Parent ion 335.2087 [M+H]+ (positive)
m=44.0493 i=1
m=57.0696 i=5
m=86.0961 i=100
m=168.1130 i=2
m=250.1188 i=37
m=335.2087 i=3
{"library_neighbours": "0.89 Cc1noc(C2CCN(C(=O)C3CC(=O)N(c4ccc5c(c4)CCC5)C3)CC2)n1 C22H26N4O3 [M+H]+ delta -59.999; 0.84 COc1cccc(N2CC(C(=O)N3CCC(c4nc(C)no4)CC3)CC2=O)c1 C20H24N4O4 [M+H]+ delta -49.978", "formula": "C17H26N4O3", "diagnostic_ions": "57.0696 = butyl cation", "smiles": "CC(C)CN1CC(C(=O)N2CCC(Cc3ncon3)CC2)CC1=O", "instrument": "Orbitrap ID-X", "collision_energy": "30% (normalized)"}
